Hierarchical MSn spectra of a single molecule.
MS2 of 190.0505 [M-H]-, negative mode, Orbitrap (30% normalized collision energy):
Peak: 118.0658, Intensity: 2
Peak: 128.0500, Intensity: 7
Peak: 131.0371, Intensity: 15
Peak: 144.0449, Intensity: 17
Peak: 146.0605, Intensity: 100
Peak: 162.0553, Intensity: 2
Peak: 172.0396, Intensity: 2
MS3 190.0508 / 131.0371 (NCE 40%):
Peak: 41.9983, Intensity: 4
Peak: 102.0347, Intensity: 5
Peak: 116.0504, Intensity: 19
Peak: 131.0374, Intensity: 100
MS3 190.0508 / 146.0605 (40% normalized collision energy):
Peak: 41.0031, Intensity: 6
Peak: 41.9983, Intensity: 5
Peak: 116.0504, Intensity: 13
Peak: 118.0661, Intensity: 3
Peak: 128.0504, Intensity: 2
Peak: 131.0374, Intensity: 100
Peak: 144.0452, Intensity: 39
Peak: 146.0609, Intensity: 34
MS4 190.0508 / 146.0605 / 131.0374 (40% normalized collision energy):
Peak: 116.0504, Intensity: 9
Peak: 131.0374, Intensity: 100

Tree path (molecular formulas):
C10H8NO3-, minus C2H3O2 gives C8H5NO-
C10H8NO3-, minus CO2 gives C9H8NO-, minus CH3 gives C8H5NO-
1. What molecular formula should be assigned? C10H9NO3
2. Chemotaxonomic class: Organoheterocyclic compounds / Indoles and derivatives
3. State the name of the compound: Oxindole-3-acetic acid
4. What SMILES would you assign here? O=C(O)CC1C(=O)Nc2ccccc21
